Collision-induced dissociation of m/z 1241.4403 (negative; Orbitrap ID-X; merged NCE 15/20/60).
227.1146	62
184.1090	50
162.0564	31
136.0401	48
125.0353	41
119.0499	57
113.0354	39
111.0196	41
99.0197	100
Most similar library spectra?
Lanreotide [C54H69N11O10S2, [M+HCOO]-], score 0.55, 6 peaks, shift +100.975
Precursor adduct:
[M+HCOO]-
Formula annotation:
C56H68N12O14S2
Propose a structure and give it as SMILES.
CC(=O)NC(Cc1ccc([N+](=O)[O-])cc1)C(=O)NC1CSSCC(C(=O)NC(Cc2ccc(O)cc2)C(N)=O)NC(=O)C(C(C)O)NC(=O)C(CCCCN)NC(=O)C(Cc2c[nH]c3ccccc23)NC(=O)C(Cc2ccc(O)cc2)NC1=O
